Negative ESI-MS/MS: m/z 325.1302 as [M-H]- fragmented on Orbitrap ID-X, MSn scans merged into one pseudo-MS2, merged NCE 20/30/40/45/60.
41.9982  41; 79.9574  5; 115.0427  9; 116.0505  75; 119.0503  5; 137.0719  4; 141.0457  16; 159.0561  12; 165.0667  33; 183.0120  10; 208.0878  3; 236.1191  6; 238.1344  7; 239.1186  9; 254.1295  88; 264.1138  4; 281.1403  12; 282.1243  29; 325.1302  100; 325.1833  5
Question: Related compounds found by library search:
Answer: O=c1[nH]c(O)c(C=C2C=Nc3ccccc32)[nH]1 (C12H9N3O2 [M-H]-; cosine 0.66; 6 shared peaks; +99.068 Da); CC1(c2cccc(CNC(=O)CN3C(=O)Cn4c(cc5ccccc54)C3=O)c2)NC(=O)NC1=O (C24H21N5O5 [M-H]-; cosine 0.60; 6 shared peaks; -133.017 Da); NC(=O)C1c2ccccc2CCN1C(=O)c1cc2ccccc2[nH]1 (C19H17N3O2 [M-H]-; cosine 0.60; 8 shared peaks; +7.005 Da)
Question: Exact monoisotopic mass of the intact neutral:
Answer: 326.1379
Question: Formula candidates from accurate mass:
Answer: C17H18N4O3 (-1.3 ppm), C16H22O7 (+2.8 ppm), C14H24F2O4S (+3.5 ppm); 25 CHNOPSFCl formulas within 5 ppm
Question: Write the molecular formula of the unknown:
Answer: C17H18N4O3
Question: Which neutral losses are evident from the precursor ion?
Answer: CHNO (isocyanic acid) to 282.1243
Question: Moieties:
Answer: amide, imide, urea, benzene ring, indole
Question: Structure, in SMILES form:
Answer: O=C1NC(=O)C2(CCCCC2NC(=O)c2cc3ccccc3[nH]2)N1
